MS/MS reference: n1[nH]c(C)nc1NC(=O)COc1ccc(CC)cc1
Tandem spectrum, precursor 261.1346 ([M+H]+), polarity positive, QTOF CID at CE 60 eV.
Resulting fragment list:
strong (>30%): 77.0391 [C6H5+] 79.0546 [C6H7+] 98.0590
medium (5-30%): 82.0406 [C3H4N3+] 91.0549 [C7H7+] 103.0545 [C8H7+] 105.0698 [C8H9+] 111.0673 [C4H7N4+]
CCS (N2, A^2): 170.1
